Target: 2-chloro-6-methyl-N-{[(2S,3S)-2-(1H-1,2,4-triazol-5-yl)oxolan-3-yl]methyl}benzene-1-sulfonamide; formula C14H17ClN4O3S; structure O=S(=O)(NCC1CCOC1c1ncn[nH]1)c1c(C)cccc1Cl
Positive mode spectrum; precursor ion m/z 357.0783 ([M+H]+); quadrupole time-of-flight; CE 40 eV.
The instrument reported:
tall, above 30% of base peak: 122.072 [C6H8N3+] 125.016 152.083 [C7H10N3O+]
medium, 5-30%: 140.083 [C6H10N3O+] 188.978 [C7H6ClO2S+] 124.088 [C6H10N3+] 134.072 83.049 [C5H7O+] 95.061
CCS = 175.2
